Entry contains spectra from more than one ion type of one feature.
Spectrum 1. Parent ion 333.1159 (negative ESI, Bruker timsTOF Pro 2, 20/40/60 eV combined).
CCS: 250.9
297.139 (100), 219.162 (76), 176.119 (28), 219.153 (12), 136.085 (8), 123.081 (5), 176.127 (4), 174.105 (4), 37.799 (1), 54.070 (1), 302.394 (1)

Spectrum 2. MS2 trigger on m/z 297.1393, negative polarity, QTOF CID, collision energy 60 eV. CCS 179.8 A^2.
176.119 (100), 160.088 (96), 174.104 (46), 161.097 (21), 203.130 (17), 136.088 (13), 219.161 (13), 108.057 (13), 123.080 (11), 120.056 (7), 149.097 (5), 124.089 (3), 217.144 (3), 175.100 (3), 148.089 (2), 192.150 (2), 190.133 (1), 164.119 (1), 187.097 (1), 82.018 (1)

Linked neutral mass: 298.1465 from 333.1159 as [M+Cl]-; 298.1466 from 297.1393 as [M-H]-
{"formula": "C13H22N4O2S", "fragments": "from the [M+Cl]- precursor, 297.139 C13H21N4O2S-; 219.162 C12H19N4-; 176.119 C10H14N3-", "smiles": "CC(C)c1n[nH]c(C2CN(S(C)(=O)=O)CC2C2CC2)n1", "name": "5-[(3R,4R)-4-cyclopropyl-1-methanesulfonylpyrrolidin-3-yl]-3-(propan-2-yl)-1H-1,2,4-triazole"}
